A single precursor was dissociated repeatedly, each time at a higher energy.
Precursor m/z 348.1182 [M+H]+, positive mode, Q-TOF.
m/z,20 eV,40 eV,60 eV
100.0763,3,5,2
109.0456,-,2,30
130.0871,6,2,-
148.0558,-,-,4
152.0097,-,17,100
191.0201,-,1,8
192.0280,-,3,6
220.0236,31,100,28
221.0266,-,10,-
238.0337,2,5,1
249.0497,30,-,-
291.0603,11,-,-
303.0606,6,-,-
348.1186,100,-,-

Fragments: 291.0603 C14H12FN2O2S+; 249.0497 C12H10FN2OS+; 220.0236 C11H7FNOS+; 109.0456 C7H6F+
Formula: C17H18FN3O2S
Smiles: CCNC(=O)C1CN(C(=O)c2csc(Cc3cccc(F)c3)n2)C1
